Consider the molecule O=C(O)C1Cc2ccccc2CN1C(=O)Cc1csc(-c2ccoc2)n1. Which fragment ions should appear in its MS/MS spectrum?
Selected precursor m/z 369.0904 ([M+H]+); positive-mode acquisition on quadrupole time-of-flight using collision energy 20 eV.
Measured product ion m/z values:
mz,intensity,formula
132.082,78,C9H10N+
164.017,19,C8H6NOS+
178.087,33,C10H12NO2+
192.012,9,C9H6NO2S+
210.023,20,C9H8NO3S+
323.086,92,C18H15N2O2S+
351.081,12,C19H15N2O3S+
369.091,100,C19H17N2O4S+
CCS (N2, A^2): 182.9
